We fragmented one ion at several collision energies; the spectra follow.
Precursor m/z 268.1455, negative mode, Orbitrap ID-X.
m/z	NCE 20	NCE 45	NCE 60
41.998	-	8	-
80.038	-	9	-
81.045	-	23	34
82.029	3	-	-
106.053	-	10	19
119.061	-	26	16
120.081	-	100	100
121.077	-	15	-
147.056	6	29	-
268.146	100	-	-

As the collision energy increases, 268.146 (C16H18N3O-) gives way to 120.081 (C8H10N-) as the dominant ion.
Which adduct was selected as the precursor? [M-H]-
Q: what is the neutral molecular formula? C16H19N3O
Inferred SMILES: Cc1ccc(NC(=O)C2CC2c2cncn2C)cc1C
